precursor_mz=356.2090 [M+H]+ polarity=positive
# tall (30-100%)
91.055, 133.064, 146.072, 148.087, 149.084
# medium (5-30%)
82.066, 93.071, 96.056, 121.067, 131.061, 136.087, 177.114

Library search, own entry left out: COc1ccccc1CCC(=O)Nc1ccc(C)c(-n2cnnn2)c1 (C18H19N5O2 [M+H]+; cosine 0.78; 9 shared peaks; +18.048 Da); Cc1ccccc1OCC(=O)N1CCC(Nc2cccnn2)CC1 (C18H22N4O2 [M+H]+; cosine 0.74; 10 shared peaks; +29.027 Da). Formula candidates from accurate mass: C17H30N3O3P (-2.1 ppm), C10H27FN9O2P (+2.2 ppm), C19H25N5O2 (+2.5 ppm), C16H31F2NO3S (+6.9 ppm), C17H24F3N5 (+9.4 ppm); 32 CHNOPSFCl formulas within 10 ppm. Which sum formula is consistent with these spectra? C19H25N5O2. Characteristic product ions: 91.055 = benzyl/tropylium. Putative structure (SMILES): COc1ccccc1CN(C)C(=O)CN1CCCC1c1ccc(N)nn1. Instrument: Bruker timsTOF Pro 2. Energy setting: 60 eV. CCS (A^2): 189.4.
